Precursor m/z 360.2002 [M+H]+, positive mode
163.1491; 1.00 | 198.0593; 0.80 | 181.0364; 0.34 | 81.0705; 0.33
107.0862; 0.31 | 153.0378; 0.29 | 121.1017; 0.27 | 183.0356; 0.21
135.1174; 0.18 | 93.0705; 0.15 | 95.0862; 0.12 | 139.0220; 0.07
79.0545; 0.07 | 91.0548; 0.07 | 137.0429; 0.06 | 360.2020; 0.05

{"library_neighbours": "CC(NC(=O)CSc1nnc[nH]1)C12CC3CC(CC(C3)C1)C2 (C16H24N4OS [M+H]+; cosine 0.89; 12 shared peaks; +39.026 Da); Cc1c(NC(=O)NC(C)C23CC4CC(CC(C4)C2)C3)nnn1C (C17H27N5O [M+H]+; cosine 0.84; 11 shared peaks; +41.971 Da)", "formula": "C21H29NO2S", "smiles": "CC(NC(=O)Cc1ccc(S(C)=O)cc1)C12CC3CC(CC(C3)C1)C2", "name": "N-[1-(adamantan-1-yl)ethyl]-2-(4-methanesulfinylphenyl)acetamide", "instrument": "Bruker timsTOF Pro 2", "collision_energy": "40 eV", "ccs": "192.3"}
